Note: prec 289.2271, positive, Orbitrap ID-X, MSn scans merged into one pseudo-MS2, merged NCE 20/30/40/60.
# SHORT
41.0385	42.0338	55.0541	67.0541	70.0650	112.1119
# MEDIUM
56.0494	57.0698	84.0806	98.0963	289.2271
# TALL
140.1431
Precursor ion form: [M+H]+. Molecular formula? C18H28N2O. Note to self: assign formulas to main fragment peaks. 140.1431 C9H18N+; 84.0806 C5H10N+; 56.0494 C3H6N+. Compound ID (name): Levobupivacaine. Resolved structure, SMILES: CCCCN1CCCCC1C(=O)Nc1c(C)cccc1C.
